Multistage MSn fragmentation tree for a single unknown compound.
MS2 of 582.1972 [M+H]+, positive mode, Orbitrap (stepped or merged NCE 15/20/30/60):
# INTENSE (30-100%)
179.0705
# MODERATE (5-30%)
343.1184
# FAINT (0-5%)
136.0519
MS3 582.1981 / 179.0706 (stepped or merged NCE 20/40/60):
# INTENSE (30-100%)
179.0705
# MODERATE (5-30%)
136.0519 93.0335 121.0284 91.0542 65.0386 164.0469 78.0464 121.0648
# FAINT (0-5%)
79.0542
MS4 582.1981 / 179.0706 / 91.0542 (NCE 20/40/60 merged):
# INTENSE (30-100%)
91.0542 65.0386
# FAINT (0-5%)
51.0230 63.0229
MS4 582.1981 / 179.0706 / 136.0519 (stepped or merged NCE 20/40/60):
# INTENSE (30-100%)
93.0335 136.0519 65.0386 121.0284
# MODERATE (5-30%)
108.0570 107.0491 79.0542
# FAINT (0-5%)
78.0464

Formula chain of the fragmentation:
C30H32NO11+, minus C20H21NO8 gives C10H11O3+, minus C3H4O3 gives C7H7+
C30H32NO11+, minus C20H21NO8 gives C10H11O3+, minus C2H3O gives C8H8O2+
1. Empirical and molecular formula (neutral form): C30H31NO11
2. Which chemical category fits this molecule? Phenylpropanoids and polyketides / Depsides and depsidones
3. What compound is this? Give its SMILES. CC(NC(=O)c1c(C)cc(OC(=O)c2c(C)cc(OC(=O)c3c(C)cc(OC)cc3OC)cc2OC)cc1O)C(=O)O
4. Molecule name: Amidepsine E
